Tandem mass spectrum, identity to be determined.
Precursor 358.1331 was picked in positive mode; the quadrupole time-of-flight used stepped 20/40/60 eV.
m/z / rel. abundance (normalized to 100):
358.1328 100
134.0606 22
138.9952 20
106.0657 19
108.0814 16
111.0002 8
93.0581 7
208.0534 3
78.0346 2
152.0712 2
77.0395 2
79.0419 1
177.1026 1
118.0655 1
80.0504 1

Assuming [M+H]+, subtracting the adduct gives 358.1331 - 1.0073 = 357.1258 Da for the neutral.
Taking C19H20ClN3O2 from the 72 candidates at 10 ppm (+4.0 ppm error, RDBE 11).
Peak-by-peak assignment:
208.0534 C11H11ClNO+, loss of C8H10N2O
138.9952 C7H4ClO+, loss of C12H17N3O
134.0606 C8H8NO+, loss of C11H13ClN2O
111.0002 C6H4Cl+, loss of C13H17N3O2
108.0814 C7H10N+, loss of C12H11ClN2O2
106.0657 C7H8N+, loss of C12H13ClN2O2
93.0581 C6H7N+, loss of C13H14ClN2O2
Putative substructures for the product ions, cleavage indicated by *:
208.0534 *CCN(CC*)C(=O)c1cccc(Cl)c1
138.9952 *C(=O)c1cccc(Cl)c1
134.0606 *C(=O)c1ccncc1CC
111.0002 *c1cccc(Cl)c1
The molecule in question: 1-(3-chlorobenzoyl)-4-(3-ethylpyridine-4-carbonyl)piperazine (C19H20ClN3O2), SMILES C(=O)(c1cccc(Cl)c1)N1CCN(C(=O)c2ccncc2CC)CC1.
